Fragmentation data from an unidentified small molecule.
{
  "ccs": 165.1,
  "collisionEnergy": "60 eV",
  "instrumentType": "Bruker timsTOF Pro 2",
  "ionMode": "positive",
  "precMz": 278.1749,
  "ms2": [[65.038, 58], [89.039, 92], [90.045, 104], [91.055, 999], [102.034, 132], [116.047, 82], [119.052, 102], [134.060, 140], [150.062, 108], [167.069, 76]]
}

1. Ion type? [M+H]+
2. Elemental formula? C16H23NO3
3. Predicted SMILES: COCc1ccccc1C(=O)NC1CC(OC(C)C)C1
